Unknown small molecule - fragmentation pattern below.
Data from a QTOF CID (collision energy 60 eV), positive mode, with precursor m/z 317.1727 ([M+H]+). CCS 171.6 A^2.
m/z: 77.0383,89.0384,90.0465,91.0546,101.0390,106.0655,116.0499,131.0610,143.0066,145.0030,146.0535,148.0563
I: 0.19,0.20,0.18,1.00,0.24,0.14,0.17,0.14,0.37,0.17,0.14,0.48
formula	C15H20N6O2
smiles	CCC(C)NC(=O)c1cccc(CNC(=O)Cn2cnnn2)c1
